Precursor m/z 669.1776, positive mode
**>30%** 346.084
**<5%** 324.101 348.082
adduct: [2M+Na]+
formula: C14H17N3O4S
rdbe: 8
instrument: Bruker timsTOF Pro 2
collision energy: stepped 20/40/60 eV
ccs: 259.9
